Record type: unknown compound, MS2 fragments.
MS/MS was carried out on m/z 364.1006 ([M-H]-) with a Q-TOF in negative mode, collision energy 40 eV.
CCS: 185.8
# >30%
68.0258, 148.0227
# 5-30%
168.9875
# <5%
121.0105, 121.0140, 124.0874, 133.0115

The [M-H]- assignment implies a neutral mass of 364.1006 + 1.0073 = 365.1079 Da.
Mass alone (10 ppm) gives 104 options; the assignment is C16H20ClN5OS, error +0.5 ppm, RDBE 9.
Taking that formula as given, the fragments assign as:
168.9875 C8H6ClS-, loss of C8H13N5O
148.0227 C8H6NS-, loss of C8H13ClN4O
124.0874 C6H10N3-, loss of C10H9ClN2OS
68.0258 C2H2N3-, loss of C14H17ClN2OS
Cleavage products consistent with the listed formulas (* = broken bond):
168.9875 *C1CCCc2sc(Cl)cc21
148.0227 *NC1CCCc2sc(*)cc21
68.0258 *n1cncn1
Identity: N-(2-chloro-4,5,6,7-tetrahydro-1-benzothiophen-4-yl)-3-(1H-1,2,4-triazol-1-yl)piperidine-1-carboxamide, C16H20ClN5OS, structure O=C(NC1CCCc2sc(Cl)cc21)N1CCCC(n2cncn2)C1.
